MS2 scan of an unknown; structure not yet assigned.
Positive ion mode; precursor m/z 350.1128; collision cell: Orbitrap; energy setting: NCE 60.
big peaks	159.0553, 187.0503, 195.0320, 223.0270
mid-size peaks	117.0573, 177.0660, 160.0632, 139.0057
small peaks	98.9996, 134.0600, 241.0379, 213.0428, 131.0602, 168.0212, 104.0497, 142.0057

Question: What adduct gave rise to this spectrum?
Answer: [M+H]+
Question: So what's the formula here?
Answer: C14H16ClN7O2
Question: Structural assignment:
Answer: CN(C)c1n[nH]c(NC(=O)c2ccc(Cl)c(N3CCNC3=O)c2)n1
